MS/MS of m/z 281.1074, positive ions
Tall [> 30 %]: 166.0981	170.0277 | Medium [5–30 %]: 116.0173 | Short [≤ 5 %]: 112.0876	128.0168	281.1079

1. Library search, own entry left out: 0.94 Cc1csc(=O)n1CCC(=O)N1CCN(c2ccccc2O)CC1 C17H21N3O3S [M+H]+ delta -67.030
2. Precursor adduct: [M+H]+
3. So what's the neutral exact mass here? 280.0994
4. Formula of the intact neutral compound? C12H16N4O2S
5. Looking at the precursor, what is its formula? C12H17N4O2S+
6. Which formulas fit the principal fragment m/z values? 170.0277 C7H8NO2S+, 166.0981 C8H12N3O+, 116.0173 C4H6NOS+
7. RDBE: 7
8. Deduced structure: n1(CCC(=O)N(C)c2ccn(C)n2)c(C)csc1=O
9. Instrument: Bruker timsTOF Pro 2
10. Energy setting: 20 eV
11. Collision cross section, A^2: 159.4
